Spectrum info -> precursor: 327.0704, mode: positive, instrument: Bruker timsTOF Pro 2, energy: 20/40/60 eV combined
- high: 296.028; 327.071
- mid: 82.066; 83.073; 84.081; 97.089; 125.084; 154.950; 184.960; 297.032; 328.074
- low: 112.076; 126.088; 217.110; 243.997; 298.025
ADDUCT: [M+H]+
FORMULA: C14H19BrN2O2
SMILES: CNCC1CCCN1C(=O)COc1cccc(Br)c1
